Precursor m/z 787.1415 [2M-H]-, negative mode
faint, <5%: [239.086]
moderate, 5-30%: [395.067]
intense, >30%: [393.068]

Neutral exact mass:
394.0754
Anyone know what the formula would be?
C18H19ClN2O4S
Precursor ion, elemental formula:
C36H37Cl2N4O8S2-
Interpreted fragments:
239.086 C11H15N2O2S-
What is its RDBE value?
10
Give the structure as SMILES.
O=C(O)c1ccc(CN2CCN(S(=O)(=O)c3cccc(Cl)c3)CC2)cc1
Which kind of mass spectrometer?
Bruker timsTOF Pro 2
Collision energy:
20/40/60 eV combined
Collision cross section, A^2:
264.5
